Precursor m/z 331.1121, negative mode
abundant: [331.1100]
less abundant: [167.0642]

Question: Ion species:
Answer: [M-H]-
Question: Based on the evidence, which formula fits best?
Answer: C17H20N2O3S
Question: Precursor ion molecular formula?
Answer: C17H19N2O3S-
Question: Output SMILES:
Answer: COc1ccc(OCC(=O)Nc2nc3c(s2)CC(C)CC3)cc1
Question: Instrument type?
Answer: Orbitrap ID-X
Question: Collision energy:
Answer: NCE 20%
